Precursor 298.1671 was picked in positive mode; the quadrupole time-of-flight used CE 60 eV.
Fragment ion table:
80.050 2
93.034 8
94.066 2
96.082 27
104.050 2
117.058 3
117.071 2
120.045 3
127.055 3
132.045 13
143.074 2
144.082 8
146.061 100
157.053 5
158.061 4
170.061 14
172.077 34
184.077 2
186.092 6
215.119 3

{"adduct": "[M+H]+", "neutral_mass": "297.1590", "formula": "C16H19N5O", "rdbe": "10", "smiles": "Cn1cnnc1CN1CCCC(c2nc3ccccc3o2)C1"}
